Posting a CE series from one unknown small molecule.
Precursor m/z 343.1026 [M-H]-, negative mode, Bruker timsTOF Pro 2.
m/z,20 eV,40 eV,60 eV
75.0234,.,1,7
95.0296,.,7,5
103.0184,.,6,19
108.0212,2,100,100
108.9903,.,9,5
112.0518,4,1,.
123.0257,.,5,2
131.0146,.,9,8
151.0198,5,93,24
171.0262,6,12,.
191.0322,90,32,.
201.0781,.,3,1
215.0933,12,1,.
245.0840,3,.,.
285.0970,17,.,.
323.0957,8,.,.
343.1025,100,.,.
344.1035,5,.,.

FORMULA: C14H15F3N4O3
SMILES: Cc1nc(NC(=O)COc2ccccc2OCC(F)(F)F)n(C)n1
